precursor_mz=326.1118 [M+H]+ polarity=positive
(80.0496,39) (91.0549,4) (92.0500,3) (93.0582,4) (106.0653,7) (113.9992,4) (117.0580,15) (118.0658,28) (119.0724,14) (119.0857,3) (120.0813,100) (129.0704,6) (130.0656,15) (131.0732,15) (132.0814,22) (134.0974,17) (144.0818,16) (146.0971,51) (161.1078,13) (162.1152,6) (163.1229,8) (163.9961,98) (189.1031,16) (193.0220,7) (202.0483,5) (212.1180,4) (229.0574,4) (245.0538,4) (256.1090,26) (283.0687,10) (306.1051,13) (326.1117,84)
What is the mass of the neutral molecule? 325.1038. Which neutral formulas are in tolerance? C15H14F3N3O2 (+2.2 ppm), C13H11N9O2 (+2.9 ppm), C8H11F4N9O (+6.9 ppm); 59 CHNOPSFCl formulas within 10 ppm. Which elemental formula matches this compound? C15H14F3N3O2. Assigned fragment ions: 306.1051 C15H14F2N3O2+; 256.1090 C14H14N3O2+; 163.9961 C5HF3NO2+; 131.0732 C9H9N+; 130.0656 C9H8N+; 120.0813 C8H10N+; 119.0724 C8H9N+; 80.0496 C5H6N+. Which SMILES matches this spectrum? O=C(c1ncoc1C(F)(F)F)N1CCC(c2ccncc2)CC1. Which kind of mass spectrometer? Bruker timsTOF Pro 2. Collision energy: 40 eV. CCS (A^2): 175.3.
